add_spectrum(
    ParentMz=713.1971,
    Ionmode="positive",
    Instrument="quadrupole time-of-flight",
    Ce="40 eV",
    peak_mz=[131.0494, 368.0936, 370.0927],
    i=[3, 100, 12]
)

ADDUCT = [2M+Na]+
NEUTRAL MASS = 345.1035
FORMULA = C18H19NO4S
PRECURSOR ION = C36H38N2NaO8S2+
GROUPS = methoxy, sulfonamide, benzene ring, furan
SMILES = COCCc1ccc(S(=O)(=O)NCc2cc3ccccc3o2)cc1
NAME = N-[(1-benzofuran-2-yl)methyl]-4-(2-methoxyethyl)benzene-1-sulfonamide
